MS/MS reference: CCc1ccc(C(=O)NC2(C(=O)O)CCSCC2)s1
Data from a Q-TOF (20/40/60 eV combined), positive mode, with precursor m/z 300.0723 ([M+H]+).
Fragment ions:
|m/z|Int. [%]|
|---|---|
|77.040|2|
|96.004|7|
|111.027|3|
|116.054|6|
|123.998|9|
|139.022|100|
|254.067|3|
